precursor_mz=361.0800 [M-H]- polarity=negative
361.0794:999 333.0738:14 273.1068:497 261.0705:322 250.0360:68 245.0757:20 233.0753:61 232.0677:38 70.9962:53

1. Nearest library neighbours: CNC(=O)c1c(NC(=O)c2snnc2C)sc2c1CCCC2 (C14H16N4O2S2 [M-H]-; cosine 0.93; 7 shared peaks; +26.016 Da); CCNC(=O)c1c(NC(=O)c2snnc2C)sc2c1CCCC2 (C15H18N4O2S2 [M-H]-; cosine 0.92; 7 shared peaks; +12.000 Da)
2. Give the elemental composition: C16H18N4O2S2
3. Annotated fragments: 261.0705 C13H13N2O2S-; 233.0753 C12H13N2OS-; 232.0677 C12H12N2OS-
4. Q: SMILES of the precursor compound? C=CCNC(=O)c1c(NC(=O)c2snnc2C)sc2c1CCCC2
5. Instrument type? Bruker timsTOF Pro 2
6. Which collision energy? 20 eV
7. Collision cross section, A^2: 184.3
